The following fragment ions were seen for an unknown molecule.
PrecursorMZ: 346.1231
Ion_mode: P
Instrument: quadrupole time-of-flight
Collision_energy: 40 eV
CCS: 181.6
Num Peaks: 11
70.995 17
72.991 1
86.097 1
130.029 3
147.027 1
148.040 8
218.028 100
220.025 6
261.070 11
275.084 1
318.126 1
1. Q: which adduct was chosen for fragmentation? [M+H]+
2. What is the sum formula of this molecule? C17H19N3O3S
3. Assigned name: 3-{4-[(2,2-dimethyl-3-oxopiperazin-1-yl)methyl]-1,3-thiazol-2-yl}benzoic acid
4. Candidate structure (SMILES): CC1(C)C(=O)NCCN1Cc1csc(-c2cccc(C(=O)O)c2)n1
